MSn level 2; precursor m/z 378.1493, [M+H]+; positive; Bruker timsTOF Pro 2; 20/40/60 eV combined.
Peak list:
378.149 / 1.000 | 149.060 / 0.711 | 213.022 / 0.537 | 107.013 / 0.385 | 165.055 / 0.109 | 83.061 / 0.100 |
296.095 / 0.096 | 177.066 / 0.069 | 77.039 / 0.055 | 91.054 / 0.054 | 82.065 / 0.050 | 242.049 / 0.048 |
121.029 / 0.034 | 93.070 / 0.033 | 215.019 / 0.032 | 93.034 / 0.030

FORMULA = C18H23N3O4S
SMILES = O=S(=O)(c1ccc2c(c1)OCCCO2)N1CCC(n2cncc2C)CC1
